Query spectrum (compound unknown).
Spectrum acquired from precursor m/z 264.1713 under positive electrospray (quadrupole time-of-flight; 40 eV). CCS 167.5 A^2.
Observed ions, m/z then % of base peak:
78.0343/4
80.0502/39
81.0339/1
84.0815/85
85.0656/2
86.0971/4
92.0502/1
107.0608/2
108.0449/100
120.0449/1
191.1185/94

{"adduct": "[M+H]+", "neutral_mass": "263.1634", "precursor_ion": "C14H22N3O2+", "fragments": "191.1185 C11H15N2O+; 108.0449 C6H6NO+; 84.0815 C5H10N+; 80.0502 C5H6N+; 78.0343 C5H4N+", "formula": "C14H21N3O2", "rdbe": "6", "groups": "amide, pyridine", "smiles": "CCC(C)C(=O)NCc1ccc(C(=O)N(C)C)nc1", "name": "N,N-dimethyl-5-[(2-methylbutanamido)methyl]pyridine-2-carboxamide"}
